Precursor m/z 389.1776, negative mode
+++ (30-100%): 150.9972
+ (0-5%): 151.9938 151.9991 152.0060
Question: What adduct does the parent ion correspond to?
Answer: [M-H]-
Question: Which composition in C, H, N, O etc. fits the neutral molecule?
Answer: C18H26N6O2S
Question: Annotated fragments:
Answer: 150.9972 C6H3N2OS-
Question: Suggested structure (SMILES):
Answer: CN(C(=O)Nc1nc2c(s1)COCC2)C1CCN(CCn2cccn2)CC1
Question: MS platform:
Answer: Bruker timsTOF Pro 2
Question: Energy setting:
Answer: 40 eV
Question: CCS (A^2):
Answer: 201.9
